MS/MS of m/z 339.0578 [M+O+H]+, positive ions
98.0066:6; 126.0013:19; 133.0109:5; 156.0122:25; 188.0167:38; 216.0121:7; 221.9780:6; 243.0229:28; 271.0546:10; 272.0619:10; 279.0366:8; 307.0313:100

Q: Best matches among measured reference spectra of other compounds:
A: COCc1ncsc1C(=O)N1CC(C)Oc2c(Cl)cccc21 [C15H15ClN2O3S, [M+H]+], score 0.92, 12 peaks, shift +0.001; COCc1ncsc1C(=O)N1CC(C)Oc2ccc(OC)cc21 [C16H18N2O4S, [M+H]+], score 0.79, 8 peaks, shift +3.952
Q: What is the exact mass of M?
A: 322.0543
Q: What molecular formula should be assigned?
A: C15H15ClN2O2S
Q: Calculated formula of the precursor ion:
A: C15H16ClN2O3S+
Q: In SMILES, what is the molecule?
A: COc1cccc(CNC(=O)CSc2ccc(Cl)cn2)c1
Q: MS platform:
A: Bruker timsTOF Pro 2
Q: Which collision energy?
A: 20/40/60 eV combined
